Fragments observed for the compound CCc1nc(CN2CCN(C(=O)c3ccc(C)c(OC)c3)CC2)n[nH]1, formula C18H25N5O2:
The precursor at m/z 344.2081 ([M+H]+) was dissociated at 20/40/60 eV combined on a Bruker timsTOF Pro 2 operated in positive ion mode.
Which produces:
149.0606:100[C9H9O2+] 344.2085:73[C18H26N5O2+] 91.0552:27[C7H7+] 247.1450:24[C14H19N2O2+] 121.0656:19[C8H9O+] 77.0395:6[C6H5+] 192.1027:6[C11H14NO2+] 106.0420:4 194.1412:3[C9H16N5+]
Ion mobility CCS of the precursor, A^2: 193.9
